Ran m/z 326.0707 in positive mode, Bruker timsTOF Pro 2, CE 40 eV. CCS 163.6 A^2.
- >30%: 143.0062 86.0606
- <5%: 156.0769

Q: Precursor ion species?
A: [M+H]+
Q: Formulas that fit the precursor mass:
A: C8H16F4N3O2PS (-0.8 ppm), C14H13ClFN3O3 (+1.5 ppm), C12H10ClF2N7 (-6.2 ppm), C17H9F2N3O2 (-8.8 ppm), C11H17ClFN3O3S (-8.9 ppm); 79 CHNOPSFCl formulas within 10 ppm
Q: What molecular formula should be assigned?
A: C14H13ClFN3O3
Q: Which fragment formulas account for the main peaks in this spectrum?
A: 143.0062 C7H5ClF+; 86.0606 C4H8NO+
Q: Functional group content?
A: amide; benzene ring; morpholine; aryl fluoride; aryl chloride
Q: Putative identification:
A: 2-(2-chloro-6-fluorophenyl)-1-[3-(1,2,4-oxadiazol-3-yl)morpholin-4-yl]ethan-1-one
Q: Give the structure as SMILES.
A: O=C(Cc1c(F)cccc1Cl)N1CCOCC1c1ncon1
